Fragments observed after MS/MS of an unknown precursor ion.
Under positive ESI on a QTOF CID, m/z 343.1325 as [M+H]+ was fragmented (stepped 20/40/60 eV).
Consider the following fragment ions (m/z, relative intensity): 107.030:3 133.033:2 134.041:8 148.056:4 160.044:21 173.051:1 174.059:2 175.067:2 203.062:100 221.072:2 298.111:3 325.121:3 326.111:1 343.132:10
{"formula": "C16H15FN6O2", "groups": "amide, benzene ring, pyrazole, aryl fluoride", "smiles": "Cc1cc(C(=O)Nc2cnn(CC(N)=O)c2)nn1-c1ccc(F)cc1"}
